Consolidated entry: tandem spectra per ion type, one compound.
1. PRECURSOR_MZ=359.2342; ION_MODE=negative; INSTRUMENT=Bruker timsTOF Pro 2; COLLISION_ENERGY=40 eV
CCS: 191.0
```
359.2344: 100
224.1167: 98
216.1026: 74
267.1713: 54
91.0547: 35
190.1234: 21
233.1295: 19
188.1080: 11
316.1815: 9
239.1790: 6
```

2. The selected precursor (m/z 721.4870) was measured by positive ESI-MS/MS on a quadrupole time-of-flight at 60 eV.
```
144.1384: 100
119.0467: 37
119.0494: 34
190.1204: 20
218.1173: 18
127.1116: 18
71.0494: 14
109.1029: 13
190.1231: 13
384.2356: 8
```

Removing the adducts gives 360.2415 from 359.2342 as [M-H]-; 360.2399 from 721.4870 as [2M+H]+.
Chemical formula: C21H32N2O3
Interpreted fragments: from the [2M+H]+ precursor, 218.1173 C13H16NO2+; 144.1384 C8H18NO+; 127.1116 C8H15O+; 119.0494 C8H7O+; 71.0494 C4H7O+
Structure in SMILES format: Cc1ccccc1C(=O)NC(C(=O)NC(C)CCC1CCCO1)C(C)C
